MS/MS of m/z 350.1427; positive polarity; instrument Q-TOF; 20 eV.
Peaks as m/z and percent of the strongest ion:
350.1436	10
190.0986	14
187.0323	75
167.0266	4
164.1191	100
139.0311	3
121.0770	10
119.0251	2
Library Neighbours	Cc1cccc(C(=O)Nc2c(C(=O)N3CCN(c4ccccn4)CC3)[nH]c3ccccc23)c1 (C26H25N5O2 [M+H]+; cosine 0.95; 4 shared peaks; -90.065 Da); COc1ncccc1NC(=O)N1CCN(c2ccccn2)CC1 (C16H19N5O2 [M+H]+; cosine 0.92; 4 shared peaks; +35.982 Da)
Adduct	[M+H]+
Neutral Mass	349.1350
Candidate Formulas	C16H17F2N5O2 (+1.1 ppm), C9H24ClN5O7 (-2.9 ppm), C13H27ClF2NO3P (-8.9 ppm), C15H19N5O5 (-9.2 ppm), C14H27Cl2F2NO2 (-9.4 ppm); 64 CHNOPSFCl formulas within 10 ppm
Formula	C16H17F2N5O2
Smiles	O=C(Nc1ccc(OC(F)F)nc1)N1CCN(c2ccccn2)CC1
Name	N-[6-(difluoromethoxy)pyridin-3-yl]-4-(pyridin-2-yl)piperazine-1-carboxamide
